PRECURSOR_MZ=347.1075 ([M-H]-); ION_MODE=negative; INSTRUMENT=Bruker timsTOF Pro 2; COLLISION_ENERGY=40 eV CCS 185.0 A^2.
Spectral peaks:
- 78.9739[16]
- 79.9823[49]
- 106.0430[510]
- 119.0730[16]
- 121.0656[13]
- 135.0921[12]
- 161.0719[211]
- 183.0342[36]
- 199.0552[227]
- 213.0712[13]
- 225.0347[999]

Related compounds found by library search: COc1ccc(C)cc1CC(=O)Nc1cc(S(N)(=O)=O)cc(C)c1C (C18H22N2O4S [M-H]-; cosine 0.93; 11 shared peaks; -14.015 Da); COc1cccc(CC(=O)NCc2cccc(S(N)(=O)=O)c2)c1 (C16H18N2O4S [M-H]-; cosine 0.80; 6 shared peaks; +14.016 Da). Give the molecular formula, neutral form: C17H20N2O4S. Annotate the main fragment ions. 106.0430 C7H6O-; 79.9823 H2NO2S-. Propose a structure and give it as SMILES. C(=O)(Cc1ccccc1OC)Nc1cc(S(N)(=O)=O)cc(C)c1C.
